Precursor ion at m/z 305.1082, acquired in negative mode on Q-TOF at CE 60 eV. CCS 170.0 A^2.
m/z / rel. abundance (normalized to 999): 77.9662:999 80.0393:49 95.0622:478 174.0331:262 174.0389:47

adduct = [M-H]-
neutral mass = 306.1150
precursor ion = C14H17N4O2S-
fragments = 174.0331 C5H8N3O2S-, 95.0622 C5H7N2-, 80.0393 C4H4N2-, 77.9662 NO2S-
formula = C14H18N4O2S
rdbe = 8
groups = primary amine, sulfonamide, benzene ring, imidazole
smiles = Cc1ncc(S(=O)(=O)NC2Cc3ccccc3C2N)n1C
name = N-[(1R,2R)-1-amino-2,3-dihydro-1H-inden-2-yl]-1,2-dimethyl-1H-imidazole-5-sulfonamide
